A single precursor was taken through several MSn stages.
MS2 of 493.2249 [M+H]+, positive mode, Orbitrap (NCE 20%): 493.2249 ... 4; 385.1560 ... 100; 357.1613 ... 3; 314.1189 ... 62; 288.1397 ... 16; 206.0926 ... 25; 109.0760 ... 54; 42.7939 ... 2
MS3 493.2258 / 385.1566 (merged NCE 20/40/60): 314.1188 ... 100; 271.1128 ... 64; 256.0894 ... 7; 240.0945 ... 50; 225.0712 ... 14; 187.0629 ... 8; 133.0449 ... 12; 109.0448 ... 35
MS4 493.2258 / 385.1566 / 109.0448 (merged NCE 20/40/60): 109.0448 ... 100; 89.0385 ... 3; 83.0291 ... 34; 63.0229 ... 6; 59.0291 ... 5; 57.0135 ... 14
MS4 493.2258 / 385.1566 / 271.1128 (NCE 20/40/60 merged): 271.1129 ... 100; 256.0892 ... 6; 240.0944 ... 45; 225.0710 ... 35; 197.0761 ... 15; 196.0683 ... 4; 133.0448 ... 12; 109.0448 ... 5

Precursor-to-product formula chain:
C27H30FN4O4+, minus C6H8N2 gives C21H22FN2O4+, minus C14H16N2O4 gives C7H6F+
C27H30FN4O4+, minus C6H8N2 gives C21H22FN2O4+, minus C4H6N2O2 gives C17H16FO2+
What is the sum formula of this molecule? C27H29FN4O4
Compound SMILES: COc1cc2c(cc1OC)C(c1ccc(F)cc1)N(C(=O)NC(C)C(=O)NCc1ccccn1)CC2
